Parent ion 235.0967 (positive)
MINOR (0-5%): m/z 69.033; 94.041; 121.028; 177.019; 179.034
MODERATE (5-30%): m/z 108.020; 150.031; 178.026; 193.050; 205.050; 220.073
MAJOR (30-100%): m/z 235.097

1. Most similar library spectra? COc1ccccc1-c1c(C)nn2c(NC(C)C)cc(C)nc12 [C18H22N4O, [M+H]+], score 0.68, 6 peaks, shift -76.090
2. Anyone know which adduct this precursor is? [M+H]+
3. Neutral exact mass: 234.0892
4. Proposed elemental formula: C13H14O4
5. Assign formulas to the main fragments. 220.073 C12H12O4+, 205.050 C11H9O4+, 193.050 C10H9O4+, 178.026 C9H6O4+, 150.031 C8H6O3+
6. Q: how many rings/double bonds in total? 7
7. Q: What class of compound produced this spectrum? Organoheterocyclic compounds > Benzopyrans > 1-benzopyrans
8. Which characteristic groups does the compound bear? ketone; methoxy; benzene ring
9. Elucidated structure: c12cc(OC)c3c(c1CCO2)OC(C)CC3=O
10. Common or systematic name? Antibiotic LL-D253gamma
11. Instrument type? Orbitrap ID-X
12. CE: NCE 20/45/60 merged
